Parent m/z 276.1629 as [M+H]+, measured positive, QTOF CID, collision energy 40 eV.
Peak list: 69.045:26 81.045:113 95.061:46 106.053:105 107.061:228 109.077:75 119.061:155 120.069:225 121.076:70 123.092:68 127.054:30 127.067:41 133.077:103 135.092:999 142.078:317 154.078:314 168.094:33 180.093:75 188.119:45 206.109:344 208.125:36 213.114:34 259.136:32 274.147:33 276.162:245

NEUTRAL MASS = 275.1546
PRECURSOR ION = C14H19FN5+
FRAGMENTS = 206.109 C11H13FN3+; 154.078 C7H9FN3+; 142.078 C6H9FN3+; 135.092 C8H11N2+; 133.077 C8H9N2+; 119.061 C7H7N2+; 107.061 C6H7N2+; 81.045 C4H5N2+
FORMULA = C14H18FN5
RDBE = 8
SMILES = CCc1ncnc(N2CCC(c3ncc[nH]3)CC2)c1F
